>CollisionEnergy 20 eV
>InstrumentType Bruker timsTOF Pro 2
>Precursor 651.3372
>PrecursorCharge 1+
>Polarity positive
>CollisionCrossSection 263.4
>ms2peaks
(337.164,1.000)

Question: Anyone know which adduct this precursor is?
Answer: [2M+Na]+
Question: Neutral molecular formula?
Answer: C17H22N4O2
